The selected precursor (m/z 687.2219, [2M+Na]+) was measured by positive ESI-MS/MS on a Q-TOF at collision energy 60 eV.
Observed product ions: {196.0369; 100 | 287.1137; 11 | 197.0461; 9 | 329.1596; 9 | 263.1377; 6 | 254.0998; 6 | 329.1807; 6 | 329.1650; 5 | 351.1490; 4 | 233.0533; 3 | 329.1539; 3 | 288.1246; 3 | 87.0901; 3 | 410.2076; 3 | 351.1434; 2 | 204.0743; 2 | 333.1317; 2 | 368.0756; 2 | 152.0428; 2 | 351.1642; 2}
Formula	C20H16N2O3
Fragments	196.0369 C10H7NNaO2+
Smiles	O=C(O)C1c2ccccc2CCN1C(=O)c1ccc2ccccc2n1
